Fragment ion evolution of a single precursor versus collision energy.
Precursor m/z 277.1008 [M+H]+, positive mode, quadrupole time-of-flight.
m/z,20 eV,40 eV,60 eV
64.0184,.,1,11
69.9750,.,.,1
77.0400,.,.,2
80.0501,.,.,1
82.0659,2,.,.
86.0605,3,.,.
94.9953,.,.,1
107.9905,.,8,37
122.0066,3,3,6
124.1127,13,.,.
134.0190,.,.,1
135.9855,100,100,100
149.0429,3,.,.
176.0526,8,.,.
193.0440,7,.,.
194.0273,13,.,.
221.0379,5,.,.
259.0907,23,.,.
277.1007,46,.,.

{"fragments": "259.0907 C14H15N2OS+; 194.0273 C9H8NO2S+; 135.9855 C6H2NOS+; 124.1127 C8H14N+; 107.9905 C5H2NS+; 64.0184 C4H2N+", "formula": "C14H16N2O2S", "smiles": "s1c(C#N)ccc1C(=O)N1CC(C)OC(C2CC2)C1", "name": "5-(2-cyclopropyl-6-methylmorpholine-4-carbonyl)thiophene-2-carbonitrile"}
